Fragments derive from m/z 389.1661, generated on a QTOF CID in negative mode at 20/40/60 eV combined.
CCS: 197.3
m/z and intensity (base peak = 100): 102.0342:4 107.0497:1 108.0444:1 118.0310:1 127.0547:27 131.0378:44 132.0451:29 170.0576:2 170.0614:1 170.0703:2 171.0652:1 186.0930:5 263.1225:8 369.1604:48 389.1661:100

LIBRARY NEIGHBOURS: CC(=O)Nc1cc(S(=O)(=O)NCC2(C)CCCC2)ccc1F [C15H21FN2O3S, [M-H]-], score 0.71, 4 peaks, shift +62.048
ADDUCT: [M-H]-
CANDIDATE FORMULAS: C19H24ClFN6 (-0.3 ppm), C16H27FN4O4S (-0.8 ppm), C14H21F3N8O2 (-1.5 ppm), C24H23FN2O2 (-2.5 ppm), C19H31FO3S2 (+9.0 ppm); 105 CHNOPSFCl formulas within 10 ppm
FORMULA: C24H23FN2O2
FRAGMENTS: 369.1604 C24H21N2O2-; 132.0451 C8H6NO-; 131.0378 C8H5NO-
RDBE: 14
SMILES: O=C(NCc1ccccc1F)C1CCCN(C(=O)c2cccc3ccccc23)C1
NAME: N-[(2-fluorophenyl)methyl]-1-(naphthalene-1-carbonyl)piperidine-3-carboxamide
